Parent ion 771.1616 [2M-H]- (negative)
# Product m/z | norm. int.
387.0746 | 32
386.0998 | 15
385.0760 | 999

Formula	C20H16ClFN2O3
Instrument	Bruker timsTOF Pro 2
Collision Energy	20 eV
Ccs	263.2
